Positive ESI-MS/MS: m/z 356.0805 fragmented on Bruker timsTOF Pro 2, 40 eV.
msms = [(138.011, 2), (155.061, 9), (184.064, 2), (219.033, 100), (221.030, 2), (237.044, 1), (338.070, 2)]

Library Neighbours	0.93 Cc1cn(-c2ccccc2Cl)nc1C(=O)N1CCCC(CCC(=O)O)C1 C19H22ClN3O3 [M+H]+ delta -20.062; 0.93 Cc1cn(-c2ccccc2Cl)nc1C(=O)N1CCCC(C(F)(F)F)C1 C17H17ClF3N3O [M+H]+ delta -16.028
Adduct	[M+H]+
Neutral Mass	355.0724
Formula	C18H14ClN3O3
Fragments	219.033 C11H8ClN2O+
Groups	amide, benzene ring, pyrazole, aryl chloride
Smiles	c1(Cl)ccccc1-n1cc(C)c(C(=O)Nc2ccc3c(c2)OCO3)n1
